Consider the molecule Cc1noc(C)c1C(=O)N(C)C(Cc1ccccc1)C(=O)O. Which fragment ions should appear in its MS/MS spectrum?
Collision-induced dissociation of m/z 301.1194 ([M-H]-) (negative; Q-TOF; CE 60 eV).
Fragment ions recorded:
strong (>30%): 96.046 [C5H6NO-] 136.039 [C7H6NO2-]
medium (5-30%): 65.999 [C3NO-] 81.022 [C4H3NO-] 82.030 [C4H4NO-] 94.029 [C5H4NO-] 95.038 [C5H5NO-] 108.012 116.052 [C8H6N-] 151.051 [C7H7N2O2-] 151.054
weak (<5%): 78.036 [C5H4N-] 80.049 [C5H6N-] 117.033 135.021 [C6H3N2O2-] 138.043 [C6H6N2O2-]
